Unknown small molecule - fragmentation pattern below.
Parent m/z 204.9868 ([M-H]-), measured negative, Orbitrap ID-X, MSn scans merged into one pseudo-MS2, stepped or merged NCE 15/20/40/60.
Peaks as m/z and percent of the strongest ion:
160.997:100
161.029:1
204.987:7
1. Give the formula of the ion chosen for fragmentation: C8H4ClF2O2-
2. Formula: C8H5ClF2O2
3. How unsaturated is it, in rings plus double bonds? 5
4. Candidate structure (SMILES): O=C(O)C(F)(F)c1cccc(Cl)c1
